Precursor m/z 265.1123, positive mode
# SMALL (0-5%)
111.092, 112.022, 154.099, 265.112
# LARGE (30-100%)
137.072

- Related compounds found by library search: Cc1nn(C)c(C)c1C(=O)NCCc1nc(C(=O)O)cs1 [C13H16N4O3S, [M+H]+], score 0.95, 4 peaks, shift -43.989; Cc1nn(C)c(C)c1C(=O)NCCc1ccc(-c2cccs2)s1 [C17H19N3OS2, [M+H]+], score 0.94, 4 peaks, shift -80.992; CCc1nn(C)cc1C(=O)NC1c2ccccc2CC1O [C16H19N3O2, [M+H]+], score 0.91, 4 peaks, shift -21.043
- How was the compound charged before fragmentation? [M+H]+
- Uncharged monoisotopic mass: 264.1045
- Composition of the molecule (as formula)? C12H16N4OS
- Report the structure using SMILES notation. Cc1nn(C)c(C)c1C(=O)NCCc1nccs1
- Which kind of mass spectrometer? Bruker timsTOF Pro 2
- Energy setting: 20 eV
- Collision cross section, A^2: 159.8
